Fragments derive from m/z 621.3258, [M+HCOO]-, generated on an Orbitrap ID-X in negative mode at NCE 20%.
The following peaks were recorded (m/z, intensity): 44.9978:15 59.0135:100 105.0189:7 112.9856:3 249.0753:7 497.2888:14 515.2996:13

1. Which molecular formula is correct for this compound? C32H48O9
2. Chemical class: Steroids and steroid derivatives / Steroid lactones
3. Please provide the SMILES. COC1CC(OC2CCC3(C)C(CCC4C3CCC3(C)C(C5=CC(=O)OC5)C(OC(C)=O)CC43O)C2)OC(C)C1O
4. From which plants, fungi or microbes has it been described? Nerium oleander, Plumeria obtusa
